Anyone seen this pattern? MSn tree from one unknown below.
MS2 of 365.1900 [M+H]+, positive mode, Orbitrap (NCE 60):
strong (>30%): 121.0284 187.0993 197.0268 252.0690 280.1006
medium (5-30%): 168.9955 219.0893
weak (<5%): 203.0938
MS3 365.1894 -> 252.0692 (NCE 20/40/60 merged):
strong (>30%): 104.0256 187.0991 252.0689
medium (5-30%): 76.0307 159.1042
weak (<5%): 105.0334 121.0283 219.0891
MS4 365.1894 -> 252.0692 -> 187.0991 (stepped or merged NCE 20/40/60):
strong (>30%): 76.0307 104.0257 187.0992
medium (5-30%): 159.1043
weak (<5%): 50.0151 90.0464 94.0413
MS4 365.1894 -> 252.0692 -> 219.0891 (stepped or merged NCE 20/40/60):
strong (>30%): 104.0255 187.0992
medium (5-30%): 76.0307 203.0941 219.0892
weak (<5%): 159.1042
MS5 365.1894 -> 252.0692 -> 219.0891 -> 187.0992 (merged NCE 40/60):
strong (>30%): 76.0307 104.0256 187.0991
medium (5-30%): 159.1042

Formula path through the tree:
C19H29N2O3S+ -(C7H15N)-> C12H14NO3S+ -(HO2S)-> C12H13NO+
C19H29N2O3S+ -(C7H15N)-> C12H14NO3S+ -(HS)-> C12H13NO3+ -(O2)-> C12H13NO+
formula	C19H28N2O3S
smiles	C1CCCN(CC2CCCN2C(=O)c2ccc(S(=O)(=O)CC)cc2)C1
